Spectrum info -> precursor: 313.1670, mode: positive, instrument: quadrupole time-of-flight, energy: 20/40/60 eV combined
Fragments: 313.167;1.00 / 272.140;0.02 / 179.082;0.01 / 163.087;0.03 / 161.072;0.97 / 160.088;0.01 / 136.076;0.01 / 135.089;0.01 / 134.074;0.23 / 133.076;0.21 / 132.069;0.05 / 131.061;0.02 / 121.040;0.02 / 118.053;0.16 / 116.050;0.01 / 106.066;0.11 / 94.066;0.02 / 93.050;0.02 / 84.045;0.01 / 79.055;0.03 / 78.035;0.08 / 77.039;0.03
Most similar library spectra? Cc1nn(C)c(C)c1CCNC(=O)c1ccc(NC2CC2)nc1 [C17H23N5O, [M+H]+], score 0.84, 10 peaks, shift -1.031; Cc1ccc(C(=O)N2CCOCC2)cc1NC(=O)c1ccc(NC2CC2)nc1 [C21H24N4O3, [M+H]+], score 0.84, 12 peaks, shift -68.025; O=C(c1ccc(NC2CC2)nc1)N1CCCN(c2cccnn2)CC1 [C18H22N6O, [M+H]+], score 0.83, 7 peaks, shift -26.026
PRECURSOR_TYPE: [M+H]+
If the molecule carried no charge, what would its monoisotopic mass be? 312.1586
Q: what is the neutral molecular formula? C17H20N4O2
Which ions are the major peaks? 161.072 C9H9N2O+, 133.076 C8H9N2+, 132.069 C8H8N2+, 118.053 C7H6N2+, 106.066 C7H8N+, 78.035 C5H4N+
Enter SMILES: Cc1cc(C2CCCN2C(=O)c2ccc(NC3CC3)nc2)on1
